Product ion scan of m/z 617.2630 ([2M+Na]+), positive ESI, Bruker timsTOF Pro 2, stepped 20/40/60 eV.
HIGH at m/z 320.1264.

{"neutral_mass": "297.1365", "formula": "C18H19NO3", "fragments": "320.1264 C18H19NNaO3+"}
